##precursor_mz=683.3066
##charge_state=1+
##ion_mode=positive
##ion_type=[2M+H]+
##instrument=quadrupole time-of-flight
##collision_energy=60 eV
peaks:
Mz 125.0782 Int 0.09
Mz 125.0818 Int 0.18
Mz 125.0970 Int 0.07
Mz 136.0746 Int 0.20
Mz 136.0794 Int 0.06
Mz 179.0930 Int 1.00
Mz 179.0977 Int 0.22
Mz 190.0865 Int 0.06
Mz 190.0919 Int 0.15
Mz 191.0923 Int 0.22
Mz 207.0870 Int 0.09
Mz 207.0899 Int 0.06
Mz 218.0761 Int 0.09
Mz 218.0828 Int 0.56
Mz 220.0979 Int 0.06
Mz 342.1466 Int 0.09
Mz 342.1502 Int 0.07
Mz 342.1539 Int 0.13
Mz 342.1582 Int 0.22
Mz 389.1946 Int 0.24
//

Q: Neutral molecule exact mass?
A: 341.1488
Q: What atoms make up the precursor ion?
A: C34H39N10O6+
Q: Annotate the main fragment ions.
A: 191.0923 C9H11N4O+; 179.0930 C8H11N4O+; 136.0746 C8H10NO+
Q: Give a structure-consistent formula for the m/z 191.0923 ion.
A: C9H11N4O+
Q: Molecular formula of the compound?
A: C17H19N5O3
Q: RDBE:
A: 11
Q: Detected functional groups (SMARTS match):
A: amide; lactam; methoxy; benzene ring
Q: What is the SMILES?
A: COc1ccc(N2CC(C(=O)N3CCCn4ncnc43)CC2=O)cc1
Q: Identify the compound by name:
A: 1-(4-methoxyphenyl)-4-{4H,5H,6H,7H-[1,2,4]triazolo[1,5-a]pyrimidine-4-carbonyl}pyrrolidin-2-one
